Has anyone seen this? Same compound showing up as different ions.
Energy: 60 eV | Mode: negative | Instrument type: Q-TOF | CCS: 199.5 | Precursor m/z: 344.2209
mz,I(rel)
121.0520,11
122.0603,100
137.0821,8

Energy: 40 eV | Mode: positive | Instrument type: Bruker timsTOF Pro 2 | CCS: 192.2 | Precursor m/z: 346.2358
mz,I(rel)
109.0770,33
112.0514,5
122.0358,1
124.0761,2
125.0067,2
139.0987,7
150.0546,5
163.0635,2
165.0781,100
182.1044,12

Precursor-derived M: 345.2282 from 344.2209 as [M-H]-; 345.2285 from 346.2358 as [M+H]+.
Question: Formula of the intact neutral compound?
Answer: C17H27N7O
Question: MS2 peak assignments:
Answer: from the [M+H]+ precursor, 182.1044 C7H12N5O+, 165.0781 C7H9N4O+, 139.0987 C6H11N4+, 109.0770 C6H9N2+
Question: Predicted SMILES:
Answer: Cc1nn(C(C)(C)C)cc1C(C)NC(=O)Nc1cnc(N(C)C)nc1
